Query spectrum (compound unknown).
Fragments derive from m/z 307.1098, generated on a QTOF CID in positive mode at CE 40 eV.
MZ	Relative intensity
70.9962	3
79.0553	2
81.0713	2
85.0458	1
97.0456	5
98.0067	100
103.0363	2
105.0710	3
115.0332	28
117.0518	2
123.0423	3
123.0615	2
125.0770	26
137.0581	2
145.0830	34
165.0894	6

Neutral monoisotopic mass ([M+H]+): 307.1098 - 1.0073 = 306.1025 Da
Neutral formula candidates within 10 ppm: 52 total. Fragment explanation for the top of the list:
C8H15FN8O2S +0.8 ppm, 79%
C13H20F2N2S2 -3.5 ppm, 90%
C13H17F3N2OS +3.8 ppm, 96%
Note: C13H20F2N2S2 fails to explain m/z 165.0894, but C13H17F3N2OS accounts for it as C8H12F3+.
C13H17F3N2OS accounts for the largest share of fragment intensity and is selected (+3.8 ppm, RDBE 5).
So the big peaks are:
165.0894 C8H12F3+, loss of C5H6N2OS
145.0830 C8H11F2+, loss of C5H7FN2OS
Fragmentation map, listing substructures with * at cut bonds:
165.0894 *CC1CCC(C(F)(F)F)CC1
Identity: N-[(1,3-thiazol-4-yl)methyl]-2-[4-(trifluoromethyl)cyclohexyl]acetamide, C13H17F3N2OS, structure O=C(CC1CCC(C(F)(F)F)CC1)NCc1cscn1.
Positional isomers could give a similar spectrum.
